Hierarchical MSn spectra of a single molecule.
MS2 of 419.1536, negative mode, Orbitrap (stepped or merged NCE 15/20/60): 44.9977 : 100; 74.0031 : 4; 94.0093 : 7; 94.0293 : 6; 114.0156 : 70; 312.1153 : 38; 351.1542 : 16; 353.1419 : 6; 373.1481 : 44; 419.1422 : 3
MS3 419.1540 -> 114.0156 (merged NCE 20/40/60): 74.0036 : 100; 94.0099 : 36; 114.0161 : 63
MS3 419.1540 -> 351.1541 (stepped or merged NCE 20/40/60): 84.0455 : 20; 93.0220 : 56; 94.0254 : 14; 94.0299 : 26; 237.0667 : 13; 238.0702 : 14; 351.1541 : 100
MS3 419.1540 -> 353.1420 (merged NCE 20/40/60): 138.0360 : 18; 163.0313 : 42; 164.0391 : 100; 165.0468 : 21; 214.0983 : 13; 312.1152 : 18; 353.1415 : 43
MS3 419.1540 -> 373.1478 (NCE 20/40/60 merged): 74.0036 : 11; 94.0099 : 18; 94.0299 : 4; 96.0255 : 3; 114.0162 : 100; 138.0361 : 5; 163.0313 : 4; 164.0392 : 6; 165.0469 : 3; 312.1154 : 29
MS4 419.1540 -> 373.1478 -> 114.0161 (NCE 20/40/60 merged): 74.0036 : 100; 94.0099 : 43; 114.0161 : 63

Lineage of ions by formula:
C20H21F2N4O4- -(C15H19N3O4)-> C5H2F2N-
C20H21F2N4O4- -(CH3FO2)-> C19H18FN4O2-
C20H21F2N4O4- -(CH2O2)-> C19H19F2N4O2- -(C14H17N3O2)-> C5H2F2N-
- Which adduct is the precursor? [M+HCOO]-
- Proposed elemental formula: C19H20F2N4O2
- Give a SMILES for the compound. CC(NC(=O)N1CC2CC(C1)c1cccc(=O)n1C2)c1c(F)cncc1F
